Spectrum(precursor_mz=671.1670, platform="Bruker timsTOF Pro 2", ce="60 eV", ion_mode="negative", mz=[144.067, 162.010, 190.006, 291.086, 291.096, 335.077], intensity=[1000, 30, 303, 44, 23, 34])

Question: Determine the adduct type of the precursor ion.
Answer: [2M-H]-
Question: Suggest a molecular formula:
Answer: C16H17ClN2O4
Question: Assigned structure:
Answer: O=C(Cc1c[nH]c2ccc(Cl)cc12)NC1(C(=O)O)CCOCC1
